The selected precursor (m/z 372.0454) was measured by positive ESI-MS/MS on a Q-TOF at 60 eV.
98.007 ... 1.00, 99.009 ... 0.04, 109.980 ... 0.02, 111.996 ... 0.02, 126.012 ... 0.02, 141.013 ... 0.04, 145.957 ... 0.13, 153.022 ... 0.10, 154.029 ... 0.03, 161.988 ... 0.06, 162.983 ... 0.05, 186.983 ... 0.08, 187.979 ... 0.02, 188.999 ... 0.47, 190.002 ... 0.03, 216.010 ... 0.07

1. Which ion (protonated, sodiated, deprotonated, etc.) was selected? [M+H]+
2. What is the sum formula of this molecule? C14H15Cl2N5OS
3. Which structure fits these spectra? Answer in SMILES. O=C(NCc1nccs1)N1CCN(c2ncc(Cl)cc2Cl)CC1
